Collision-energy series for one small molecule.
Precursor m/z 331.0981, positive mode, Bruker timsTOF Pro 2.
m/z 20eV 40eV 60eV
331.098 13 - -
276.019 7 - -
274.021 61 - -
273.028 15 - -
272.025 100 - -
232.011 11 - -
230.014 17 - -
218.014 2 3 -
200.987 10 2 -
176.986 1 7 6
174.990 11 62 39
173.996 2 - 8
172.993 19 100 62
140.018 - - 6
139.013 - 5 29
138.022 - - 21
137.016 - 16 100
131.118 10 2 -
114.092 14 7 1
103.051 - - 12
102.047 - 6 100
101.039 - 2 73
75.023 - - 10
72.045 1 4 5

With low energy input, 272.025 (C12H12Cl2NO2+) is the prominent product ion; with high energy input, 102.047 (C8H6+) is.
Adduct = [M+H]+
Formula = C15H20Cl2N2O2
Smiles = CC(C)NC(=O)CCNC(=O)C(C)c1c(Cl)cccc1Cl
